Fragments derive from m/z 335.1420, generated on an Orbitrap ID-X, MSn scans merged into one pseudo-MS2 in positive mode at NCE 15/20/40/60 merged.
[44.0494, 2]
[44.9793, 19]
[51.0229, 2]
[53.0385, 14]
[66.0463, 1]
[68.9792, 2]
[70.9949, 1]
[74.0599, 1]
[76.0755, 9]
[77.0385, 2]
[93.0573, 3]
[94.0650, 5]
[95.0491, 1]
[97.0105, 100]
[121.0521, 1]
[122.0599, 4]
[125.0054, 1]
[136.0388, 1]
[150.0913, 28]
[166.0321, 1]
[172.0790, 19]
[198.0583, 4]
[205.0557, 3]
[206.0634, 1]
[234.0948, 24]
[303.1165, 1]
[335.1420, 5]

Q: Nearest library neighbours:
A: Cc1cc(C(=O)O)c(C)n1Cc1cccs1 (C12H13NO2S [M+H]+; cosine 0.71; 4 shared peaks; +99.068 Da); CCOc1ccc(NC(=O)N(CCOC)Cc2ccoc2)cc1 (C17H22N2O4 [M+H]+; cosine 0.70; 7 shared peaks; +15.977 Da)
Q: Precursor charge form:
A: [M+H]+
Q: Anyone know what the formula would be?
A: C17H22N2O3S
Q: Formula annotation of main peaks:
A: 198.0583 C9H12NO2S+, 172.0790 C8H14NOS+, 122.0599 C7H8NO+, 97.0105 C5H5S+, 94.0650 C6H8N+, 76.0755 C3H10NO+
Q: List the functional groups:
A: methoxy, urea, benzene ring, thiophene
Q: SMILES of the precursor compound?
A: CCOc1ccccc1NC(=O)N(CCOC)Cc1ccsc1
